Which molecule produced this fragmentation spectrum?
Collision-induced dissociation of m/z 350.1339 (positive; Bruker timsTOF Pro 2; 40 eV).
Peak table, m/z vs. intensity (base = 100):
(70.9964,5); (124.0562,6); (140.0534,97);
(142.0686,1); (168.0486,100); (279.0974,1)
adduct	[M+H]+
neutral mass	349.1260
precursor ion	C17H21FN3O2S+
formula	C17H20FN3O2S
groups	amide, benzene ring, thiazole, aryl fluoride
smiles	CCCc1nc(C)c(C(=O)N(CCC(N)=O)c2ccc(F)cc2)s1
